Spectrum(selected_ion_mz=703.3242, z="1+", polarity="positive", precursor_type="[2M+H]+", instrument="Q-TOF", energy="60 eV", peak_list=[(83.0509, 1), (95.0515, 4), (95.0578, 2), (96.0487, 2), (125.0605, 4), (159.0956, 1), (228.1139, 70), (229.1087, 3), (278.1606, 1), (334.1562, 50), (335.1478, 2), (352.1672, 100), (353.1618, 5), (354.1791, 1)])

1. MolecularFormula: C20H21N3O3
2. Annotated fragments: 352.1672 C20H22N3O3+; 334.1562 C20H20N3O2+; 228.1139 C13H14N3O+
3. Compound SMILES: Cc1cc(C)c(-c2cc(NC(=O)c3occ4c3CCOC4)[nH]n2)cc1C
